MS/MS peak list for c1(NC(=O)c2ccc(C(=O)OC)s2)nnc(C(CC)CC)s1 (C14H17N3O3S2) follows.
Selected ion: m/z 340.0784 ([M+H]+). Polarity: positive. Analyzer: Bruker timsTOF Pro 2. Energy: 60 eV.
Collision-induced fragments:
85.011 2
97.983 14
110.990 8
113.006 4
125.978 3
141.002 16
168.996 100
